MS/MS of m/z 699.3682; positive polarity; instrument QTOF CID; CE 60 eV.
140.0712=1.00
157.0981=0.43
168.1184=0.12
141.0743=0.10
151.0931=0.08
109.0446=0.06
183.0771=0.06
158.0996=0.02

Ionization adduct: [2M+H]+. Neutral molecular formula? C18H24FN3O3. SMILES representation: C(CNC(=O)NCC(C)(C)c1ccccc1F)CN1C(=O)CCC1=O.
